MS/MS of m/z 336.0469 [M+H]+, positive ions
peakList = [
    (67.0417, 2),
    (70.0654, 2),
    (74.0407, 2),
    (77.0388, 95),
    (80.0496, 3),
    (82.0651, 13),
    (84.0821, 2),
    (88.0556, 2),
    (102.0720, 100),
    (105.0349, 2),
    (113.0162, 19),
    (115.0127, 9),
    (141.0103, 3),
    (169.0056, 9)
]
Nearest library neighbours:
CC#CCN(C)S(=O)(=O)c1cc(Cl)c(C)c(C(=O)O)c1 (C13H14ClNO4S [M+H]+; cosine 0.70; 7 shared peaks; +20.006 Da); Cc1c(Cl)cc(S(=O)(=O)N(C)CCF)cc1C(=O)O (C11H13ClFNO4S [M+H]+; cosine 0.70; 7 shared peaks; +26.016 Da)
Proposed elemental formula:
C13H15ClFNO4S
Fragment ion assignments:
102.0720 C5H9FN+, 82.0651 C5H8N+, 77.0388 C6H5+
Precursor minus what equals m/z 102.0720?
C8H7ClO4S
Indicative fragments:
77.0388 = phenyl
Which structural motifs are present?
carboxylic acid; sulfonamide; benzene ring; piperidine; aryl chloride
Annotation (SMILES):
Cc1c(Cl)cc(S(=O)(=O)N2CCCC(F)C2)cc1C(=O)O
Which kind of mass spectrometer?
Bruker timsTOF Pro 2
Collision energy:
60 eV
CCS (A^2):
170.8
